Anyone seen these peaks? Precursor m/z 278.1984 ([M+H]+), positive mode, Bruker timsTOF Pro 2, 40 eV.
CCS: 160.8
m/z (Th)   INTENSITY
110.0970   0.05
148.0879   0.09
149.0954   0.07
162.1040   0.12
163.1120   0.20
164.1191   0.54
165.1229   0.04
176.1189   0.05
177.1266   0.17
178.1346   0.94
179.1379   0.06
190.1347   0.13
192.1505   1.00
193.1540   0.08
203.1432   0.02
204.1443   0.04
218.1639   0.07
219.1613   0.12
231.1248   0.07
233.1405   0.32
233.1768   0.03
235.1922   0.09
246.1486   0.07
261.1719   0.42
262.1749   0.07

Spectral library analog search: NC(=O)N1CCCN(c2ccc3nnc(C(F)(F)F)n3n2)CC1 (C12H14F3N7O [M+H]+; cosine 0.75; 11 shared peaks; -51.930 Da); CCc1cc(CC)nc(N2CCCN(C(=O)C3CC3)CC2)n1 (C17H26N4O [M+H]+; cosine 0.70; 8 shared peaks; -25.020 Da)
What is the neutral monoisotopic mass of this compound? 277.1903
Elemental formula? C14H23N5O
What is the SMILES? CC(C)(C)c1ccnc(N2CCCN(C(N)=O)CC2)n1
